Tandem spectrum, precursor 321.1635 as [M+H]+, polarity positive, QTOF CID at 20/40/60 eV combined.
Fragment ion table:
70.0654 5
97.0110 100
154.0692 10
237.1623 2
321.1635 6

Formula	C17H24N2O2S
Smiles	N(C(=O)N(Cc1cccs1)C1CC1)C1C2CCOC2C1(C)C
